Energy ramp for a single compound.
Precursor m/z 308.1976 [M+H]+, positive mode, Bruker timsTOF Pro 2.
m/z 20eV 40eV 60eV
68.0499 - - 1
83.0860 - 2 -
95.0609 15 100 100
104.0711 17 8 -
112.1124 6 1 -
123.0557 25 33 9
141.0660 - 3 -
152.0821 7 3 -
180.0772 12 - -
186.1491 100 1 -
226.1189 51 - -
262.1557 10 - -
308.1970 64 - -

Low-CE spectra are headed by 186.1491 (C10H20NO2+); high-CE spectra are headed by 95.0609 (C5H7N2+).
Fragments: 226.1189 C10H16N3O3+; 186.1491 C10H20NO2+; 180.0772 C8H10N3O2+; 123.0557 C6H7N2O+; 104.0711 C4H10NO2+; 95.0609 C5H7N2+
Formula: C16H25N3O3
Smiles: CCOC(=O)CN(C(=O)Cc1cnn(C)c1)C1CCCCC1
